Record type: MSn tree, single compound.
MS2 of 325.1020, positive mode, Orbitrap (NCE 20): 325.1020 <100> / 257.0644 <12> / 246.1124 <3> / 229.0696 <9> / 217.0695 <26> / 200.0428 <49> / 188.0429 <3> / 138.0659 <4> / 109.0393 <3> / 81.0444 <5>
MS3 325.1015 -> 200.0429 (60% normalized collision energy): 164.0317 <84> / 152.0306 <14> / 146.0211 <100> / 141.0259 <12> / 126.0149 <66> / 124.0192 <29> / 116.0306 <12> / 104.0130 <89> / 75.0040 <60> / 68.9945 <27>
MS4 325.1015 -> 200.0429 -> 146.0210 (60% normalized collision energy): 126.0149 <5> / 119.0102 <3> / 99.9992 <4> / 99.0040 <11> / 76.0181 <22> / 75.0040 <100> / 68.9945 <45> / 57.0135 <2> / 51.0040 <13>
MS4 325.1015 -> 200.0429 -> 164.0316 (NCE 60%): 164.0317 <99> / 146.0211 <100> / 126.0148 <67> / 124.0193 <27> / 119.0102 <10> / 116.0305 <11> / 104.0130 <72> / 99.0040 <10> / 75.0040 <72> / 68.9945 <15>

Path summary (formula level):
C13H12F3N6O+ -(C5H7N3O)-> C8H5F3N3+ -(C2H2N2)-> C6H3F3N+
1. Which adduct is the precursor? [M+H]+
2. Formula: C13H11F3N6O
3. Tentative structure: n1ccn(CC(=O)NCc2nnc3cc(C(F)(F)F)ccn23)c1
